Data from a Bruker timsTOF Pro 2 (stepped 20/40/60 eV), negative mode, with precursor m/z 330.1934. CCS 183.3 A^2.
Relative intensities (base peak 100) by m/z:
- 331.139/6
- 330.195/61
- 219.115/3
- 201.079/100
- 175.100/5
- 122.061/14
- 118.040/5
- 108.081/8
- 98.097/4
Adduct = [M-H]-
Formula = C17H25N5O2
Smiles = CCC1(C)CN(C(=O)NCCCc2nnc3ccccn23)CCO1
